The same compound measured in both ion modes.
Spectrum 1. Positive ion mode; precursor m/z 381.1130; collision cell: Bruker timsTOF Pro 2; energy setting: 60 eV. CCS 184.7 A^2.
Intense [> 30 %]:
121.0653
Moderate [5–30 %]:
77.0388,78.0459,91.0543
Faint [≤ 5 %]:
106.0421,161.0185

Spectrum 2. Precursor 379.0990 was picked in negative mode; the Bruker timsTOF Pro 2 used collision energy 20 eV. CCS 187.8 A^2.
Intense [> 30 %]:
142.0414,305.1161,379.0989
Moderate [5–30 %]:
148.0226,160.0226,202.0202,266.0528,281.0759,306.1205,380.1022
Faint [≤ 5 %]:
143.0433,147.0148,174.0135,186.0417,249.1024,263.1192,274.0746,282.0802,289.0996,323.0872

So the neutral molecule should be 380.1057 from 381.1130 as [M+H]+; 380.1063 from 379.0990 as [M-H]-.
What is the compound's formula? C18H16N6O2S. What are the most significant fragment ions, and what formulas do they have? from the [M-H]- precursor, 202.0202 C8H4N5S-; 160.0226 C9H6NS-; 148.0226 C8H6NS-; 147.0148 C8H5NS-. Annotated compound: N-[(4-methoxyphenyl)methyl]-2-{[1,2,3,4]tetrazolo[1,5-c]quinazolin-5-ylsulfanyl}acetamide. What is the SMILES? COc1ccc(CNC(=O)CSc2nc3ccccc3c3nnnn23)cc1.
